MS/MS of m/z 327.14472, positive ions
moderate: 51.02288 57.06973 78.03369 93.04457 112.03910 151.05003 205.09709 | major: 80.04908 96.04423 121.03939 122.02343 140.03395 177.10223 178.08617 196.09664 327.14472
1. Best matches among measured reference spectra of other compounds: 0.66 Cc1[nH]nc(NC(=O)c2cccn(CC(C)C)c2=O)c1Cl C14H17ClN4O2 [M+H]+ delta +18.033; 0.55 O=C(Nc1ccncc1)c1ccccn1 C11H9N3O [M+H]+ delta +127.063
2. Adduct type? [M+H]+
3. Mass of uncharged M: 326.1379
4. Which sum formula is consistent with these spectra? C17H18N4O3
5. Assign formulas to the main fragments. 96.04423 C5H6NO+, 80.04908 C5H6N+, 78.03369 C5H4N+, 57.06973 C4H9+
6. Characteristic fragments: 57.06973 = butyl cation
7. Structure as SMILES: CC(C)Cn1cccc(-c2nc(Cn3ccccc3=O)no2)c1=O
8. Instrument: Orbitrap ID-X, MSn scans merged into one pseudo-MS2
9. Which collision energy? stepped or merged NCE 15/20/30/40/60
